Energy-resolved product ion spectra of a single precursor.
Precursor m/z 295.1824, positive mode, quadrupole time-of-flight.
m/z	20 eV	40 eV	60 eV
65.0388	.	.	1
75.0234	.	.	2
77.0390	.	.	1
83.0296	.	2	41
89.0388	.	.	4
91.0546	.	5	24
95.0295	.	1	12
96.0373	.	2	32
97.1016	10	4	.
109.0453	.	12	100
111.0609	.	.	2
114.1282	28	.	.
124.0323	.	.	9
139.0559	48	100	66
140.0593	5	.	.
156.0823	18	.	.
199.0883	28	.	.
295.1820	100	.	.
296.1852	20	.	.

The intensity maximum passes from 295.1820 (C16H24FN2O2+) at low energy to 109.0453 (C7H6F+) at high energy.
1. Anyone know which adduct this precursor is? [M+H]+
2. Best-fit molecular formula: C16H23FN2O2
3. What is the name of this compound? 3-[(3-fluoro-5-methoxyphenyl)methyl]-1-(3-methylcyclohexyl)urea
4. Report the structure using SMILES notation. COc1cc(F)cc(CNC(=O)NC2CCCC(C)C2)c1
